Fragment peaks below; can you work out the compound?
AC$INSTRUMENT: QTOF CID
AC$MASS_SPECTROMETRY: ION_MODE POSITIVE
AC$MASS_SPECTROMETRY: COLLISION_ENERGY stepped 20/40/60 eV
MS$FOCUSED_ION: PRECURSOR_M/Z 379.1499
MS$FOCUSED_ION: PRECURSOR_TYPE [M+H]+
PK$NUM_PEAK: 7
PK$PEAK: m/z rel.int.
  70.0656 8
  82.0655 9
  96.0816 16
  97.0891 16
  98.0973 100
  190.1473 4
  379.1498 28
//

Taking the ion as [M+H]+, the neutral mass is 379.1499 - 1.0073 = 378.1426 Da.
formula_candidates=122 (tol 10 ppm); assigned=C19H23FN2O3S; error=+3.4 ppm; rdbe=9
The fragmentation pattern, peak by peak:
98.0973 C6H12N+, loss of C13H12FNO3S
97.0891 C6H11N+, loss of C13H13FNO3S
96.0816 C6H10N+, loss of C13H14FNO3S
82.0655 C5H8N+, loss of C14H16FNO3S
70.0656 C4H8N+, loss of C15H16FNO3S
Possible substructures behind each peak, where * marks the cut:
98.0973 *C1CCN(C)CC1
97.0891 *C1CCN(C)CC1
96.0816 *C1CCN(C)CC1
82.0655 *C1CCN(*)CC1
The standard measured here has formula C19H23FN2O3S and structure COc1ccc(S(=O)(=O)N(c2ccccc2)C2CCN(C)CC2)cc1F.
